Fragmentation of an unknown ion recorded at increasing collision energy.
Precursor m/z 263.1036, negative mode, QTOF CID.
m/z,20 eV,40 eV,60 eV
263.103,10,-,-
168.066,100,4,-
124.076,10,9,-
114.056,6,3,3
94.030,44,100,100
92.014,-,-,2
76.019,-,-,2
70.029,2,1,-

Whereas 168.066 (C8H10NO3-) is the most intense fragment under gentle conditions, 94.030 (C5H4NO-) prevails under harsh ones.
adduct: [M-H]-
fragments: 168.066 C8H10NO3-, 124.076 C7H10NO-, 94.030 C5H4NO-
formula: C13H16N2O4
smiles: O=C(O)C1CCN(C(=O)CCn2ccccc2=O)C1
name: 1-[3-(2-oxo-1,2-dihydropyridin-1-yl)propanoyl]pyrrolidine-3-carboxylic acid
